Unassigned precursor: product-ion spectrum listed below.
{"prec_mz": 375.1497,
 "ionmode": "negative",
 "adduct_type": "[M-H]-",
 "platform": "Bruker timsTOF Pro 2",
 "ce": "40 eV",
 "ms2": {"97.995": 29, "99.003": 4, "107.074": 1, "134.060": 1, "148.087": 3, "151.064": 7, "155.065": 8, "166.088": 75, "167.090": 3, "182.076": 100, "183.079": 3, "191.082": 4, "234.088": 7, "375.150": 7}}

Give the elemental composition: C18H24N4O3S
Structure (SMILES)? CCc1[nH]c(C(=O)Nc2ncc(C3CCNCC3)s2)c(C)c1C(=O)OC
